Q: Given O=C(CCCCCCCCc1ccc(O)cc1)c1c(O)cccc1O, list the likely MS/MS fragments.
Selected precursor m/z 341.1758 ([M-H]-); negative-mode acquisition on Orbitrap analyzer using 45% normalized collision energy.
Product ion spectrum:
109.030 : 100 <C6H5O2->
229.160 : 4
231.140 : 8 <C15H19O2->
249.150 : 13 <C15H21O3->
273.151 : 7
341.177 : 18 <C21H25O4->
